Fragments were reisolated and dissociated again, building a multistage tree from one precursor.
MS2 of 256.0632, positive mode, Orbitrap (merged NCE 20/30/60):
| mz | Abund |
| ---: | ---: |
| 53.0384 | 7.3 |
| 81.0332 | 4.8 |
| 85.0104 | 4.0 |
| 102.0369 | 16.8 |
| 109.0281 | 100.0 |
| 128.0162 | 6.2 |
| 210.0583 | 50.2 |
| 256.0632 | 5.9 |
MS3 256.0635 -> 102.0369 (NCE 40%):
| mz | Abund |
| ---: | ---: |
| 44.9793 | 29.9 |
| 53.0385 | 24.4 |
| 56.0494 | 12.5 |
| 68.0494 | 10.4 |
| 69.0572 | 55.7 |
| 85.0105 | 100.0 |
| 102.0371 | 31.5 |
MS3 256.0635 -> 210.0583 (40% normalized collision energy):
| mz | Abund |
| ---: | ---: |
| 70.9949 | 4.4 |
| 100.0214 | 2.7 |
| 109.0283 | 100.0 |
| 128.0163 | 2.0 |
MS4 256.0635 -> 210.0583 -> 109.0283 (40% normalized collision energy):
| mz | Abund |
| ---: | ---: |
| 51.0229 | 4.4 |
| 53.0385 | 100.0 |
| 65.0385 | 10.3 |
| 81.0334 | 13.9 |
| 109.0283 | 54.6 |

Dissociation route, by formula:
C11H14NO4S+ -(C7H6O4)-> C4H8NS+
C11H14NO4S+ -(CH2O2)-> C10H12NO2S+ -(C4H7NS)-> C6H5O2+
adduct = [M+H]+
formula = C11H13NO4S
smiles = O=C(O)C1(NC(=O)c2occc2C)CCSC1
name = 3-(3-Methylfuran-2-carboxamido)tetrahydrothiophene-3-carboxylic acid
